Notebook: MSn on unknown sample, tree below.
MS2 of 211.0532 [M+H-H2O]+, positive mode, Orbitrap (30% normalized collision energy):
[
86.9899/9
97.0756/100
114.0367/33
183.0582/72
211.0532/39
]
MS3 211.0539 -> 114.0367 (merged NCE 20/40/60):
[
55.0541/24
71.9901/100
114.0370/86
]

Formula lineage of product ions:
C9H11N2O2S+ -(C4H3NO2)-> C5H8NS+
Q: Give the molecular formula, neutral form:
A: C9H12N2O3S
Q: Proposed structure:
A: O=C(O)CC1SC(N2CCCC2)=NC1=O
